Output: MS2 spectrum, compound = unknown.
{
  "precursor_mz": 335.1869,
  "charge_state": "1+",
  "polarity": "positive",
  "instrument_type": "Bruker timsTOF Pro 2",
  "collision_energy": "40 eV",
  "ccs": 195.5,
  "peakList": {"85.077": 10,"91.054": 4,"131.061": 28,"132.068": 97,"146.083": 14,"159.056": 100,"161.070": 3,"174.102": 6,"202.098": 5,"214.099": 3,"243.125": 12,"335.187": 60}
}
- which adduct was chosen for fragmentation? [M+H]+
- From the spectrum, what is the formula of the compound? C20H22N4O
- Substructures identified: amide, tertiary amine, benzene ring, piperazine, imidazole
- Suggested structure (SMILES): Cc1nc2cc(C(=O)N3CCN(Cc4ccccc4)CC3)ccc2[nH]1
- Known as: 5-(4-benzylpiperazine-1-carbonyl)-2-methyl-1H-1,3-benzodiazole
